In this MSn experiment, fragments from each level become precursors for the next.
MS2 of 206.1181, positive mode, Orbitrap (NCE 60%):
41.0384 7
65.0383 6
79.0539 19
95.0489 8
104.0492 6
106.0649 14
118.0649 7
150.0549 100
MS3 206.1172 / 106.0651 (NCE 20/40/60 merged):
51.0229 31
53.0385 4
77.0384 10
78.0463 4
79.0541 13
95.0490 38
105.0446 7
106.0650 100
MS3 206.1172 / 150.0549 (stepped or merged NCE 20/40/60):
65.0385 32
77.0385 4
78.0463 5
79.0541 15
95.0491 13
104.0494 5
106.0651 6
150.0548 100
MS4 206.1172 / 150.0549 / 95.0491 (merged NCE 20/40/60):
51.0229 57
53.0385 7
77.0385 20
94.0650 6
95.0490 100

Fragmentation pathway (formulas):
C12H16NO2+, minus C5H8O2 gives C7H8N+
C12H16NO2+, minus C4H8 gives C8H8NO2+, minus C2HNO gives C6H7O+
1. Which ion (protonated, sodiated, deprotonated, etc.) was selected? [M+H]+
2. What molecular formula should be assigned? C12H15NO2
3. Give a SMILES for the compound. O=C(O)c1ccc(N2CCCCC2)cc1
